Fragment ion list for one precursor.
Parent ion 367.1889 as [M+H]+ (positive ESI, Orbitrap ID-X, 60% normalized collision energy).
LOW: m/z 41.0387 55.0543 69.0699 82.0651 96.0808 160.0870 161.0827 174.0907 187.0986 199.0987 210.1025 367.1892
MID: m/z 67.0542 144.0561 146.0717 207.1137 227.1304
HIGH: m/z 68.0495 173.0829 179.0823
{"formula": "C19H22N6O2", "smiles": "Cc1nc(N2CCC(N3CC(=O)N(C4CC4)C3=O)CC2)c2ccncc2n1", "name": "3-cyclopropyl-1-(1-{2-methylpyrido[3,4-d]pyrimidin-4-yl}piperidin-4-yl)imidazolidine-2,4-dione"}
